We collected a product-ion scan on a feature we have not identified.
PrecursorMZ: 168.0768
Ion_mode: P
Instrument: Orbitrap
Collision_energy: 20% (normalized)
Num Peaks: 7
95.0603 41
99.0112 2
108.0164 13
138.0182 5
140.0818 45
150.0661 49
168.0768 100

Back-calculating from [M+H]+, 168.0768 - 1.0073 yields a neutral mass of 167.0695 Da.
One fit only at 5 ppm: C7H9N3O2 (error +0.3 ppm, ring plus double bond equivalents 5).
Given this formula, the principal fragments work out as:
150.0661 C7H8N3O+, loss of water (H2O)
140.0818 C6H10N3O+, loss of carbon monoxide (CO)
For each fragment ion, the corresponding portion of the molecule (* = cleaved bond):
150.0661 *C(=O)c1cnc(N(C)C)cn1
The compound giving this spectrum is 5-(dimethylamino)pyrazine-2-carboxylic acid, C7H9N3O2, SMILES CN(C)c1cnc(C(=O)O)cn1.
